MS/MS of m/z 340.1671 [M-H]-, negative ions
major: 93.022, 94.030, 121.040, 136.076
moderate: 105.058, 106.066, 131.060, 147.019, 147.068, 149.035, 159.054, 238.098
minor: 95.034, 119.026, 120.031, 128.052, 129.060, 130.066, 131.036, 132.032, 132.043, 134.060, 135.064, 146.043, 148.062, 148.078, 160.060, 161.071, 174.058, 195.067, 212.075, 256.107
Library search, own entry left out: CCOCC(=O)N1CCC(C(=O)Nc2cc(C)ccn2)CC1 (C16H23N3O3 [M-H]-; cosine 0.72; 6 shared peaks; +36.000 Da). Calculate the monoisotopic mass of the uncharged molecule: 341.1739. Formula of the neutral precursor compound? C19H23N3O3. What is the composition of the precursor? C19H22N3O3-. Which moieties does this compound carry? amide, benzene ring, pyridine. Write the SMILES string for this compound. CCCOc1cc(CNC(=O)c2ccc(C)c(NC(C)=O)c2)ccn1. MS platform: Bruker timsTOF Pro 2. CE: 60 eV. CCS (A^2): 202.7.
